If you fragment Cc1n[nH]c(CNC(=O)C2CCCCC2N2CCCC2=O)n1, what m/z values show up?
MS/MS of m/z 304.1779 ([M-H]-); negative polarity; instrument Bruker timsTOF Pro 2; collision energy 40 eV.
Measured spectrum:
84.046:100[C4H6NO-] 124.077:77[C7H10NO-] 111.068:43[C4H7N4-] 219.125:21[C11H15N4O-] 209.128:14[C11H17N2O2-]
